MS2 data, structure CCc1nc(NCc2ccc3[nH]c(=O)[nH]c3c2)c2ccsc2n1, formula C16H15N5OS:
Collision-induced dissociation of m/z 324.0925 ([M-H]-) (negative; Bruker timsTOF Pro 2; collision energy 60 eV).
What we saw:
178.0448 1.00; 176.0294 0.02; 163.0209 0.13; 145.0407 0.12; 123.0024 0.32; 121.9945 0.22
117.0455 0.13; 95.9913 0.23; 89.0145 0.10
Collision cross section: 189.4
